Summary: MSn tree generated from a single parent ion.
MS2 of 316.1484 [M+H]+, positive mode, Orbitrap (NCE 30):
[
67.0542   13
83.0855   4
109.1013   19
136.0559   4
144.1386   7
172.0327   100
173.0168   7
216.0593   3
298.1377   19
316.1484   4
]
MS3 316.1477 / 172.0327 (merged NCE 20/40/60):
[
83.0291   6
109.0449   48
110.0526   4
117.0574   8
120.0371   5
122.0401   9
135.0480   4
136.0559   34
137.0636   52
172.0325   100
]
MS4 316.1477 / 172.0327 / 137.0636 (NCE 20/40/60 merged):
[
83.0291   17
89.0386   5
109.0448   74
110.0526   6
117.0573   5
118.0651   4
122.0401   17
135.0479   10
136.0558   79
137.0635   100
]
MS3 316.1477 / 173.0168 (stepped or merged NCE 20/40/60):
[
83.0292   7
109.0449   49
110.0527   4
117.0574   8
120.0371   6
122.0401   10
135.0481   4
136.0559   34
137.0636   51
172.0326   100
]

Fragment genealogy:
C16H24ClFNO2+, minus C8H16O2 gives C8H8ClFN+, minus Cl gives C8H8FN+
C16H24ClFNO2+, minus C8H17NO gives C8H7ClFO+
Formula	C16H23ClFNO2
Smiles	OCC(NCC(O)c1ccc(F)cc1Cl)C1CCCCC1
Name	2-{[2-(2-chloro-4-fluorophenyl)-2-hydroxyethyl]amino}-2-cyclohexylethan-1-ol
